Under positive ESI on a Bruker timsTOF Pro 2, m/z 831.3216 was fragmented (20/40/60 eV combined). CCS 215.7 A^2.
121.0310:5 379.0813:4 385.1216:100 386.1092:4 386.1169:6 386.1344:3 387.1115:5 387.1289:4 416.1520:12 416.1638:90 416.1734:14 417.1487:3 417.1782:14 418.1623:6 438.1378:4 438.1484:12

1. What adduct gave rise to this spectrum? [2M+H]+
2. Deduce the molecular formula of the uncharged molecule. C21H25N3O4S
3. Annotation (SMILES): CNC(=O)c1ccc(NC(=O)c2cccc(S(=O)(=O)N3CCCCCC3)c2)cc1
